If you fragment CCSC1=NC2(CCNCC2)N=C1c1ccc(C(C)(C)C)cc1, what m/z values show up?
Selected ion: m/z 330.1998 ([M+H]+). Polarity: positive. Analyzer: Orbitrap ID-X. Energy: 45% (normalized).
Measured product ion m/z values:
strong (>30%): 227.154 [C15H19N2+] 268.181 [C17H22N3+] 269.189 [C17H23N3+]
medium (5-30%): 57.070 [C4H9+] 160.112 [C11H14N+] 183.092 [C12H11N2+] 212.118 [C13H14N3+] 239.154 [C16H19N2+] 240.162 [C16H20N2+] 241.170 [C16H21N2+] 272.146 [C17H22NS+] 330.200 [C19H28N3S+]
